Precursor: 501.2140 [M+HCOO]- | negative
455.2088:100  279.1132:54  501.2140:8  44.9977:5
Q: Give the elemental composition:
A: C27H28N4O3
Q: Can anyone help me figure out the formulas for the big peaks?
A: 455.2088 C27H27N4O3-, 279.1132 C17H15N2O2-
Q: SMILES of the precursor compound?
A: C1Cc2cc(NC(=O)NCc3cccc(C(=O)NCc4ccc(C)cc4)c3)ccc2N(C)C1=O
Q: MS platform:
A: Orbitrap ID-X
Q: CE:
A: NCE 15%
